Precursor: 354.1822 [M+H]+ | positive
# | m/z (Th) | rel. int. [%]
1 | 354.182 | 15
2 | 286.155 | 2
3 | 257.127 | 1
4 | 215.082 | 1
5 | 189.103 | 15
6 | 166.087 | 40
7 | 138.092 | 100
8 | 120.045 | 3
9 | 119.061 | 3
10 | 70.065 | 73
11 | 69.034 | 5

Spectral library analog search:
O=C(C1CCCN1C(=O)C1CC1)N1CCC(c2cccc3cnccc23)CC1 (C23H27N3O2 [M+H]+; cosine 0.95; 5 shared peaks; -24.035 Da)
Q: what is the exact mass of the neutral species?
353.1739
Which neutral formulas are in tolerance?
C17H24FN3O4 (-0.5 ppm), C10H24FN9O2S (-2.4 ppm), C20H23N3O3 (+2.8 ppm), C18H25F2N3S (+3.4 ppm); 45 CHNOPSFCl formulas within 10 ppm
So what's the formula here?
C20H23N3O3
Top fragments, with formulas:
189.103 C11H13N2O+, 166.087 C9H12NO2+, 138.092 C8H12NO+, 70.065 C4H8N+, 69.034 C4H5O+
Translate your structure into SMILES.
Cc1nc(-c2ccc(NC(=O)C3CCCN3C(=O)C3CC3)cc2)oc1C
Instrument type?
Bruker timsTOF Pro 2
Energy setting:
stepped 20/40/60 eV
Collision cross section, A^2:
195.9
